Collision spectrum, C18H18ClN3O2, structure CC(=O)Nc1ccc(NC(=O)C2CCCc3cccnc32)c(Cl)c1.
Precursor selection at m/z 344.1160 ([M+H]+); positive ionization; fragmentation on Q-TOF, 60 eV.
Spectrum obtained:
117.0579|100.0% <C8H7N+>; 132.0814|75.1% <C9H10N+>; 130.0659|21.3% <C9H8N+>; 115.0540|4.7% <C9H7+>; 90.0477|4.5% <C7H6+>; 160.0765|3.7% <C10H10NO+>
